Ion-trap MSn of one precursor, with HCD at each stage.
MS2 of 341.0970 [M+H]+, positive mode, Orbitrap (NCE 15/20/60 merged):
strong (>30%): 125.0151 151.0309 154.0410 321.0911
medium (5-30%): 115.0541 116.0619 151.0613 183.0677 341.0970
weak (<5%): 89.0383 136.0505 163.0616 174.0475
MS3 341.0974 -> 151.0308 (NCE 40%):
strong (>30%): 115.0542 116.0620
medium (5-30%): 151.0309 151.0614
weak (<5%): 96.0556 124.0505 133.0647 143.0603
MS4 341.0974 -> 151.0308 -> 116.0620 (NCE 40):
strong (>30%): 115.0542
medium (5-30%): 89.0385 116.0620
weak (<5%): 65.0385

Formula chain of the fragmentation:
C15H16ClF2N4O+ -(C6H8F2N4O)-> C9H8Cl+ -(Cl)-> C9H8+
formula: C15H15ClF2N4O
smiles: Cn1ncc(NC(=O)N2CC(c3ccc(Cl)cc3)C2)c1C(F)F
